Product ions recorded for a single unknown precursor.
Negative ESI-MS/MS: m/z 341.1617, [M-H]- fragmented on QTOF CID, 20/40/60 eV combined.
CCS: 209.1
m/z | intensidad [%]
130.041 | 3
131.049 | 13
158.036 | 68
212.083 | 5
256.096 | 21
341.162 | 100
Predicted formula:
C18H22N4O3
Suggested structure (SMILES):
CC(C)(C)c1nc(-c2ccc(NC(=O)C3CCC(=O)NC3)cc2)no1
What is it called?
N-[4-(5-tert-butyl-1,2,4-oxadiazol-3-yl)phenyl]-6-oxopiperidine-3-carboxamide
